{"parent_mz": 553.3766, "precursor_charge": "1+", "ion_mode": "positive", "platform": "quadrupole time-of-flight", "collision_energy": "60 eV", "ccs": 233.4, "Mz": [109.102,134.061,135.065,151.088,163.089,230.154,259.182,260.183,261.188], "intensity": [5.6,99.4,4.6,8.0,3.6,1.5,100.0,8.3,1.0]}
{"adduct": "[2M+H]+", "formula": "C16H24N2O2", "fragments": "259.182 C16H23N2O+; 163.089 C9H11N2O+; 151.088 C8H11N2O+; 134.061 C8H8NO+; 109.102 C8H13+", "smiles": "NC(=O)c1cccc(CNCC2(O)CCCCCC2)c1", "name": "3-({[(1-hydroxycycloheptyl)methyl]amino}methyl)benzamide"}
